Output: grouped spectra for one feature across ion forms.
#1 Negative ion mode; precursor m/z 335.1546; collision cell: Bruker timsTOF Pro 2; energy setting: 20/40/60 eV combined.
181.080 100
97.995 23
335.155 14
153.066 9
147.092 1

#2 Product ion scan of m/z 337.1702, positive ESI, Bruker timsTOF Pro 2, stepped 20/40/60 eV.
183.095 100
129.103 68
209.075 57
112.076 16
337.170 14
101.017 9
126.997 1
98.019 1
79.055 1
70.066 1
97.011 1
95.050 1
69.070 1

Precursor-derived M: 336.1619 from 335.1546 as [M-H]-; 336.1629 from 337.1702 as [M+H]+.
Neutral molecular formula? C16H24N4O2S. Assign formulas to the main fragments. from the [M-H]- precursor, 181.080 C9H13N2S-, 153.066 C7H9N2O2-, 97.995 C3H2N2S-. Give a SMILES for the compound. NC(=O)CC1CC(NC(=O)Nc2ncc(C3CCCCC3)s2)C1.
